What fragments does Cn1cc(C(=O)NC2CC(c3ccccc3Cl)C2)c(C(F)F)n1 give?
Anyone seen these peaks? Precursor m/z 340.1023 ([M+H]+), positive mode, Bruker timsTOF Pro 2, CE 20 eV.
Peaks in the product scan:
129.070=7 [C10H9+]|130.078=9 [C5H9FN3+]|136.051=19 [C6H6N3O+]|141.046=3 [C6H6FN2O+]|156.057=51 [C6H7FN3O+]|159.037=4 [C6H5F2N2O+]|165.047=74 [C10H10Cl+]|300.090=3 [C16H15ClN3O+]|320.096=100 [C16H16ClFN3O+]|340.102=26 [C16H17ClF2N3O+]
